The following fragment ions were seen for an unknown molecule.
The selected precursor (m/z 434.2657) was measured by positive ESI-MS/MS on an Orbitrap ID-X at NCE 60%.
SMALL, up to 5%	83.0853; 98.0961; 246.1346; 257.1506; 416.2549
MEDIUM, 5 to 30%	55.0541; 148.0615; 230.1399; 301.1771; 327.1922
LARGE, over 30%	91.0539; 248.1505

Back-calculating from [M+H]+, 434.2657 - 1.0073 yields a neutral mass of 433.2584 Da.
Mass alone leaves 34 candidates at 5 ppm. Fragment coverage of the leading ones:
C24H31N7O -1.4 ppm, 100%
C21H40FN3OS2 -2.9 ppm, 94%
C21H32FN7O2 -4.0 ppm, 100%
Result: C24H31N7O (-1.4 ppm, RDBE 13). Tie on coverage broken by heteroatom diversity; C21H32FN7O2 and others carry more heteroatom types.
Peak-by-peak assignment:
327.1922 C17H23N6O+, loss of C7H9N
301.1771 C15H21N6O+, loss of C9H11N
230.1399 C12H16N5+, loss of C12H16N2O
148.0615 C6H6N5+, loss of C18H26N2O
98.0961 C6H12N+, loss of C18H20N6O
91.0539 C7H7+, loss of C17H25N7O; benzyl/tropylium
55.0541 C4H7+, loss of C20H25N7O
Suggested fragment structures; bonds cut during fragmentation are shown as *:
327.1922 *CCN(CC*)C(=O)c1nc(N2CCC(C)CC2)c2cnn(C)c2n1
230.1399 *c1nc(N2CCC(C)CC2)c2cnn(C)c2n1
98.0961 *N1CCC(C)CC1
91.0539 *Cc1ccccc1
The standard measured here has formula C24H31N7O and structure CC1CCN(c2nc(C(=O)N3CCN(Cc4ccccc4)CC3)nc3c2cnn3C)CC1.
Alternative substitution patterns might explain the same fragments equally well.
